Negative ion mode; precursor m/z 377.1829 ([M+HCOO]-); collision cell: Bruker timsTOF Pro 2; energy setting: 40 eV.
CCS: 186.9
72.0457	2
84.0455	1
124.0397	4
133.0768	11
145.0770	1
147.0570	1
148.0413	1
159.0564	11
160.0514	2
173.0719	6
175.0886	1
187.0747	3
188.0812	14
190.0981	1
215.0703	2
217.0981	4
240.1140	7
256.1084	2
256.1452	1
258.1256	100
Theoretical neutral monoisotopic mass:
332.1848
Which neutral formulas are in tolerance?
C17H24N4O3 (-0.4 ppm), C10H24N10OS (-2.5 ppm), C11H25N8O2P (+2.7 ppm), C16H28O7 (+3.6 ppm), C11H26F2N4O5 (-7.3 ppm); 25 CHNOPSFCl formulas within 10 ppm
Formula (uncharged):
C17H24N4O3
Tentative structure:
CNC(=O)CC1(O)CCCN(C(=O)c2cnc(C)nc2C2CC2)C1
